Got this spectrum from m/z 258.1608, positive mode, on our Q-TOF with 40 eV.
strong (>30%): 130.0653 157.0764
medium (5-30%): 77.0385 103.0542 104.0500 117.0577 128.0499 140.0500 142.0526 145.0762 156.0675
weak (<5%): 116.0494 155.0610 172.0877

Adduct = [M+H]+
Formula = C15H19N3O
Smiles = CC(C)(C)C(=O)NCc1cnn(-c2ccccc2)c1
